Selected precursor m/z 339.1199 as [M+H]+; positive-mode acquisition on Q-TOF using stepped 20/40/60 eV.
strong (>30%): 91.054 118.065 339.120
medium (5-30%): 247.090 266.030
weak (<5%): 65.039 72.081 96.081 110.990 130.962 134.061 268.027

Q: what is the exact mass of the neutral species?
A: 338.1123
Q: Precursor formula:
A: C16H23N2O2S2+
Q: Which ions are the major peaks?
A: 266.030 C12H12NO2S2+, 118.065 C8H8N+, 91.054 C7H7+
Q: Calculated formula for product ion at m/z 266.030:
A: C12H12NO2S2+
Q: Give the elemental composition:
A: C16H22N2O2S2
Q: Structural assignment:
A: CCN(CC)Cc1ccc(CNS(=O)(=O)c2cccs2)cc1
